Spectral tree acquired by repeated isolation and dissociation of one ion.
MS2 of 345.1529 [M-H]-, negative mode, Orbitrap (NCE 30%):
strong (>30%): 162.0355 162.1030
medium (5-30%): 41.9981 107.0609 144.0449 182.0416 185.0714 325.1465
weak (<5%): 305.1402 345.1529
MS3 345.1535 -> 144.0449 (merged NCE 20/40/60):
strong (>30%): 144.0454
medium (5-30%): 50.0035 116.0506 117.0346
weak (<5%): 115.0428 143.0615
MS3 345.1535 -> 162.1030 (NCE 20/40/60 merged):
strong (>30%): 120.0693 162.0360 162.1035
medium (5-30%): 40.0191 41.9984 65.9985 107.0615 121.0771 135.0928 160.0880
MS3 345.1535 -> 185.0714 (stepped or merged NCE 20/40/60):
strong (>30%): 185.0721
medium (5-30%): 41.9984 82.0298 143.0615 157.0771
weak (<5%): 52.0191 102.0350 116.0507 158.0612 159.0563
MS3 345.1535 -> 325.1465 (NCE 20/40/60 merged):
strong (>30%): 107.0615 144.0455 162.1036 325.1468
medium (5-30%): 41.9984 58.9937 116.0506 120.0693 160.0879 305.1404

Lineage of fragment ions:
C18H19F2N4O- -(C9H13F2N3)-> C9H6NO-
C18H19F2N4O- -(C9H7F2NO)-> C9H12N3-
C18H19F2N4O- -(C7H10F2N2)-> C11H9N2O-
C18H19F2N4O- -(FH)-> C18H18FN4O-
{"formula": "C18H20F2N4O", "smiles": "O=C(NC(c1ccccc1)C(F)F)N1CCn2nc(C3CC3)cc2C1"}
